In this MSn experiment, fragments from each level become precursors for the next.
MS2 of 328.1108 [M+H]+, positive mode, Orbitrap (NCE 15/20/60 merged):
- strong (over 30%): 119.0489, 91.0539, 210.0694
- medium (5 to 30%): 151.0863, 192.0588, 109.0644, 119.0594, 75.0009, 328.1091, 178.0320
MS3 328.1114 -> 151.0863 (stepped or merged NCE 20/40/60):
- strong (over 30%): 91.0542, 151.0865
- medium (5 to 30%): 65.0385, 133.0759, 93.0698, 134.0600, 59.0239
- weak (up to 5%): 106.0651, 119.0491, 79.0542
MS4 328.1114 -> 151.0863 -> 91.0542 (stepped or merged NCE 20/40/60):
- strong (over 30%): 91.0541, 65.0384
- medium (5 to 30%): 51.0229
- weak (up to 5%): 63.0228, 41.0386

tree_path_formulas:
C17H18N3O2S+ -(C9H7NOS)-> C8H11N2O+ -(CH4N2O)-> C7H7+
Elemental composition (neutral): C17H17N3O2S
Structure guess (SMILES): Cc1cccc(C(=O)NC(=S)NNC(=O)Cc2ccccc2)c1
